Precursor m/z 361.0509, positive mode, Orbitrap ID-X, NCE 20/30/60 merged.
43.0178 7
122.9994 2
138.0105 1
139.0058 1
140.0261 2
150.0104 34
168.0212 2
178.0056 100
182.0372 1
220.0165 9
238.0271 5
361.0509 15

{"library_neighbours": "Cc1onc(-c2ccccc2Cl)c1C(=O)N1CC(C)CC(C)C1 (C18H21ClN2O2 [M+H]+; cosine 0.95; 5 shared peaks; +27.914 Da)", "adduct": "[M+H]+", "formula": "C18H14Cl2N2O2", "precursor_ion": "C18H15Cl2N2O2+", "rdbe": "12", "class": "Anilides", "smiles": "c1(C)onc(-c2ccccc2Cl)c1C(=O)N(C)c1ccc(Cl)cc1", "name": "TGR5 Receptor Agonist"}
